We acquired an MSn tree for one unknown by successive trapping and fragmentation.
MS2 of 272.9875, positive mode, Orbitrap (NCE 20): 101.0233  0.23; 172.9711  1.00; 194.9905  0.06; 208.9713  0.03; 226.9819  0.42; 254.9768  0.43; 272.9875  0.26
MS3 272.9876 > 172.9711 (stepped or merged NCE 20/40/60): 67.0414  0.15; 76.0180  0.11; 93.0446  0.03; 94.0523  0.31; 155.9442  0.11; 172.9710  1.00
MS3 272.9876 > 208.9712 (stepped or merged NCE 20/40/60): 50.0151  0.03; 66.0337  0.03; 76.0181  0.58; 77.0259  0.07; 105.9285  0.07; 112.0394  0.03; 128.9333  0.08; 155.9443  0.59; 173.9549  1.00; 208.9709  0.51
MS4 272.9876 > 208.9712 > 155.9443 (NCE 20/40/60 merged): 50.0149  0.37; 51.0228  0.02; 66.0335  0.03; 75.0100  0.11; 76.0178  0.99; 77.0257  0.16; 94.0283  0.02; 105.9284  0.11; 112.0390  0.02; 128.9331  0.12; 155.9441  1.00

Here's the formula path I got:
C9H10BrN2O3+ -(C4H4O3)-> C5H6BrN2+
C9H10BrN2O3+ -(CH4O3)-> C8H6BrN2+ -(C3H3N)-> C5H3BrN+
{"adduct": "[M+H]+", "formula": "C9H9BrN2O3", "smiles": "O=C(O)CCC(=O)Nc1ccc(Br)cn1", "name": "Bikinin"}
